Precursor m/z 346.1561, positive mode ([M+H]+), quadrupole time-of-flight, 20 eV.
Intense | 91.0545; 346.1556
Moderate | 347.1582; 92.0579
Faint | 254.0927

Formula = C21H19N3O2
Precursor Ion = C21H20N3O2+
Smiles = N#Cc1cccc(CN2C(=O)C3CN(Cc4ccccc4)CC3C2=O)c1
Name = 3-({5-benzyl-1,3-dioxo-octahydropyrrolo[3,4-c]pyrrol-2-yl}methyl)benzonitrile
